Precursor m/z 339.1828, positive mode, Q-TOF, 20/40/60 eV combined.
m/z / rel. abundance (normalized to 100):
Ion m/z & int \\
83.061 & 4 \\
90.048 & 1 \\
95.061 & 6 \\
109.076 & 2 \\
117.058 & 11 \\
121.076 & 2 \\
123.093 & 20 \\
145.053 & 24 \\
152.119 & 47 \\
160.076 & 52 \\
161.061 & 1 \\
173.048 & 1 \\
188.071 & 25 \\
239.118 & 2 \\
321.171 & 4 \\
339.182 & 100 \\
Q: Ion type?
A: [M+H]+
Q: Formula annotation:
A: C19H22N4O2
Q: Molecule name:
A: 2-(5-methoxy-1H-indol-3-yl)-1-[3-(1-methyl-1H-imidazol-2-yl)pyrrolidin-1-yl]ethan-1-one
Q: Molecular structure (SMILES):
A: O=C(Cc1c[nH]c2ccc(OC)cc12)N1CCC(c2nccn2C)C1
